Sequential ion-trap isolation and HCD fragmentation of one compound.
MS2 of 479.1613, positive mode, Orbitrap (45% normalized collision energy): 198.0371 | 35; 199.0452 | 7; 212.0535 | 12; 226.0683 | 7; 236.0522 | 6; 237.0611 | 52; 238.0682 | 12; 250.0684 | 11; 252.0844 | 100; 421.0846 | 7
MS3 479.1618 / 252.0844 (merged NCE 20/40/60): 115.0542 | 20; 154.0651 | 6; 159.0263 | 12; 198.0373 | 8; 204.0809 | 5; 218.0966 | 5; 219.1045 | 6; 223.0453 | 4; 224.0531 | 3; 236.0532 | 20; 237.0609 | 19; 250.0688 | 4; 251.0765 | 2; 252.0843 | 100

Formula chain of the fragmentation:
C30H27N2S2+, minus C14H13NS gives C16H14NS+
adduct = [M]+
formula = C30H27N2S2+
smiles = CCN1C(=CC(C)=Cc2sc3ccc4ccccc4c3[n+]2CC)Sc2ccc3ccccc3c21
